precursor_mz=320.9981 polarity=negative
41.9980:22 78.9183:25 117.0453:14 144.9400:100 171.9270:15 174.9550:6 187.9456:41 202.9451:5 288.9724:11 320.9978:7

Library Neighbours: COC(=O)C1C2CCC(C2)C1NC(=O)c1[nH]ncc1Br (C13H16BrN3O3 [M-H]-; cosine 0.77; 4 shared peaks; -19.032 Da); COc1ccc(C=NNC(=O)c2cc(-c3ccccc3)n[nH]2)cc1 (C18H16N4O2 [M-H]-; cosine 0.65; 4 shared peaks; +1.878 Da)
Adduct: [M-H]-
Formula: C12H11BrN4O2
Smiles: COc1ccccc1C=NNC(=O)c1[nH]ncc1Br
Name: 4-bromo-N'-(2-methoxybenzylidene)-1H-pyrazole-5-carbohydrazide
Instrument: Orbitrap ID-X
Collision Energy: NCE 30
